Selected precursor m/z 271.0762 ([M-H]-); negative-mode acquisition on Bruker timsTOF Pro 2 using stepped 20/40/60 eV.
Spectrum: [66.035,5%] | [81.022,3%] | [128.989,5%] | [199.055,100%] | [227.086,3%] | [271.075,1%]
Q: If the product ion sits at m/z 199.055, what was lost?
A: C3H4O2
Q: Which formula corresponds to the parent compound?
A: C11H16N2O4S
Q: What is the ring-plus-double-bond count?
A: 5
Q: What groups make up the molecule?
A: carboxylic acid, sulfonamide
Q: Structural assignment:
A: CCn1cc(S(=O)(=O)NCC2CC2)cc1C(=O)O
